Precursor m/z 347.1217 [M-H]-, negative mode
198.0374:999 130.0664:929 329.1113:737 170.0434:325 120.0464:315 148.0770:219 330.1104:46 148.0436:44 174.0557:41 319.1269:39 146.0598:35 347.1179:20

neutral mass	348.1285
candidate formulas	C18H18F2N2O3 (+1.2 ppm), C13H19ClF2N6O (+3.7 ppm), C11H23F3N4OS2 (+7.0 ppm); 84 CHNOPSFCl formulas within 10 ppm
formula	C18H18F2N2O3
fragments	329.1113 C18H15F2N2O2-; 198.0374 C9H6F2NO2-; 130.0664 C9H8N-
smiles	O=C(NCc1cccc(OC(F)F)c1)NC1c2ccccc2CC1O
instrument	Bruker timsTOF Pro 2
collision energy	20 eV
ccs	178.0
